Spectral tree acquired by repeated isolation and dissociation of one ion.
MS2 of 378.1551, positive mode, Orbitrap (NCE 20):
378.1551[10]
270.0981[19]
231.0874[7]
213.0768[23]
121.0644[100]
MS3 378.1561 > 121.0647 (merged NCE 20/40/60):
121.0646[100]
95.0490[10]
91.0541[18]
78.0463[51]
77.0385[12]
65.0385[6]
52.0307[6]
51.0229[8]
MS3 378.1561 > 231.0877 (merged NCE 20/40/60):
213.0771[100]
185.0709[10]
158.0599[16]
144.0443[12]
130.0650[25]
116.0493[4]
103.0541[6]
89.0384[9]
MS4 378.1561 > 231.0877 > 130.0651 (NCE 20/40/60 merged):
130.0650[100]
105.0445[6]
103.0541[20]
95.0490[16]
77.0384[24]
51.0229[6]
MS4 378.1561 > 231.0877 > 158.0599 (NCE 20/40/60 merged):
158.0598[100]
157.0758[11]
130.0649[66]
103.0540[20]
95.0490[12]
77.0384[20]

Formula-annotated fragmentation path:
C20H20N5O3+ -(C12H11N5O2)-> C8H9O+
Adduct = [M+H]+
Formula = C20H19N5O3
Smiles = Cn1c(=O)c2c(Nc3ccccc3)[nH]nc2n(Cc2ccc(OC)cc2)c1=O
